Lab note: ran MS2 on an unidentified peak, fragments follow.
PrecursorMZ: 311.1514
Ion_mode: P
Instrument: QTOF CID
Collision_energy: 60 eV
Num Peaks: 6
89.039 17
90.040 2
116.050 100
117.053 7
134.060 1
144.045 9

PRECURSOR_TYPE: [M+H]+. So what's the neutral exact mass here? 310.1430. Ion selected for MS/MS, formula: C17H19N4O2+. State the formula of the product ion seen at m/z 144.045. C9H6NO+. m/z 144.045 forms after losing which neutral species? C8H13N3O. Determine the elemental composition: C17H18N4O2. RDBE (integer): 11. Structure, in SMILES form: Cc1noc(C2CCN(C(=O)c3cccc4cc[nH]c34)CC2)n1.
